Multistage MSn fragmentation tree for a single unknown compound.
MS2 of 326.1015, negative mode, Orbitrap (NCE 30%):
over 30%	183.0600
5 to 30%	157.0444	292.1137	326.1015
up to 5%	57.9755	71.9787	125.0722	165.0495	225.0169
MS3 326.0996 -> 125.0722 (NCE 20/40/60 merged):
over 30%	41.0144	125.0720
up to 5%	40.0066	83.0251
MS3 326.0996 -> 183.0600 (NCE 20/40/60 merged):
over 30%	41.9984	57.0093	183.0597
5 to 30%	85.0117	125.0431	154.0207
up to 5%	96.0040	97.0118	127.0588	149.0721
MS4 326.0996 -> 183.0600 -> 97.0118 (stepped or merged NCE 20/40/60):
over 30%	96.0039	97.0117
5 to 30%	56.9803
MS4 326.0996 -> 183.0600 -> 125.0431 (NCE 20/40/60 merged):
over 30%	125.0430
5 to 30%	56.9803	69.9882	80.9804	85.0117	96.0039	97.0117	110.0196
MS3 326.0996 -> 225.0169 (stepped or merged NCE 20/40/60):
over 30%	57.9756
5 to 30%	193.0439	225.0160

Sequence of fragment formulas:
C14H20N3O2S2- -(C6H9NOS)-> C8H11N2OS- -(C3H6N2O)-> C5H5S-
C14H20N3O2S2- -(C6H9NOS)-> C8H11N2OS- -(CH2N2O)-> C7H9S-
C14H20N3O2S2- -(C5H11NO)-> C9H9N2OS2-
Ion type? [M-H]-
Neutral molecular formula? C14H21N3O2S2
Inferred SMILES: Cc1scc(C(=O)NNC(=S)NCC2CCCO2)c1CC
